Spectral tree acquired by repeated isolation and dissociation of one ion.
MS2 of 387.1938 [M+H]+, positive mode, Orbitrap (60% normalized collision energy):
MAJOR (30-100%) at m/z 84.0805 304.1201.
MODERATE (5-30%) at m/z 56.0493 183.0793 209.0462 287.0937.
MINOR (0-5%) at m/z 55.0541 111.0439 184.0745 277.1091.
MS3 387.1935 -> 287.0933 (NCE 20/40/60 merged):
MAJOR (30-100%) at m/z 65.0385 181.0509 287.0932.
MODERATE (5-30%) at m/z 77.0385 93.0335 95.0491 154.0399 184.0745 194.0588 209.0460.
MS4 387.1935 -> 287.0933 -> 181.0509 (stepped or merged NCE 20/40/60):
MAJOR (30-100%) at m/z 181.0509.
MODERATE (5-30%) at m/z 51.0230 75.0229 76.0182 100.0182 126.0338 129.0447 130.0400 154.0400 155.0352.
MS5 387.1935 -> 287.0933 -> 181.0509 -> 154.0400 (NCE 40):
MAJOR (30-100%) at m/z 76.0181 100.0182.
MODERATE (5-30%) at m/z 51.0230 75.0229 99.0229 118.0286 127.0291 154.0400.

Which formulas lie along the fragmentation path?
C22H23N6O+ -(C5H12N2)-> C17H11N4O+ -(C7H6O)-> C10H5N4+ -(CHN)-> C9H4N3+
Q: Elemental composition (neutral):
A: C22H22N6O
Q: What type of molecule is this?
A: Benzene and substituted derivatives / Diphenylethers
Q: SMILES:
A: Nc1ncnc2c1c(-c1ccc(Oc3ccccc3)cc1)nn2C1CCCNC1
Q: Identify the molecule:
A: Btk inhibitor 1
